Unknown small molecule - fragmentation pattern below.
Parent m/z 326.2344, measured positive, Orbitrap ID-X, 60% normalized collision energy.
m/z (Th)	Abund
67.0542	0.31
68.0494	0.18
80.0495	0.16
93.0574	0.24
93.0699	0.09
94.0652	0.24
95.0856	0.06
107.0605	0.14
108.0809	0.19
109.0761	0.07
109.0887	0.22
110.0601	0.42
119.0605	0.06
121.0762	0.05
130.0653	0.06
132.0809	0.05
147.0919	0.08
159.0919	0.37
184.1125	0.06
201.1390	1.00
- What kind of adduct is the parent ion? [M+H]+
- From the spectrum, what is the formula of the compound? C19H27N5
- Proposed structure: CC(C)(C)c1cn(C2CC3CCC(C2)N3Cc2ccccn2)nn1
